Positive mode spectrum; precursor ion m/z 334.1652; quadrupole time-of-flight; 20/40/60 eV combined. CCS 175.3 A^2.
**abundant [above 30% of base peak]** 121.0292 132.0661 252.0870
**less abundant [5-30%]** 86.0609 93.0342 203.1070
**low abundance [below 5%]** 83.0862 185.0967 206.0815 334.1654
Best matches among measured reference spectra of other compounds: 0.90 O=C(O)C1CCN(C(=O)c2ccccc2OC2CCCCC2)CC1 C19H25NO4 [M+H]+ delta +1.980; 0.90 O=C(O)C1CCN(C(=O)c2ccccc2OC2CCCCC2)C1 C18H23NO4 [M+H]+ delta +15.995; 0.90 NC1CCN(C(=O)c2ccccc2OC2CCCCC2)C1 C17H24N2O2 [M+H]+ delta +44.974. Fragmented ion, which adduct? [M+H]+. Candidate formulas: C18H23NO5 (+0.9 ppm), C13H24ClN5O3 (+3.5 ppm), C13H24ClF4N3 (-4.7 ppm), C13H23F4NO4 (+4.8 ppm), C14H24F5NS (+8.9 ppm); 39 CHNOPSFCl formulas within 10 ppm. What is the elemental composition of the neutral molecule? C18H23NO5. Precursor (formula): C18H24NO5+. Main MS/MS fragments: 252.0870 C12H14NO5+; 132.0661 C5H10NO3+; 121.0292 C7H5O2+. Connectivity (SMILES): O=C(O)C1CN(C(=O)c2ccccc2OC2CCCCC2)CCO1.
